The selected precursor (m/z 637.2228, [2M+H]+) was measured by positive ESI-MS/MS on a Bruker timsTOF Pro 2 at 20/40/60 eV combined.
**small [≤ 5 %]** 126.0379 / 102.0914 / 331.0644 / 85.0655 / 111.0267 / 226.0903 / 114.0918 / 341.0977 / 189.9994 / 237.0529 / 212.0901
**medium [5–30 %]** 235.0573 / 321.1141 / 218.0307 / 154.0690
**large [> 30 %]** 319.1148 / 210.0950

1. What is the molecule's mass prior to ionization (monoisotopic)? 318.1072
2. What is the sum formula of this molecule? C13H22N2O3S2
3. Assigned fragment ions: 218.0307 C8H12NO2S2+; 210.0950 C11H16NOS+; 126.0379 C6H8NS+
4. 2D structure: O=S(=O)(c1ccc(CCNC(=O)C(C)(C)C)s1)N(C)C
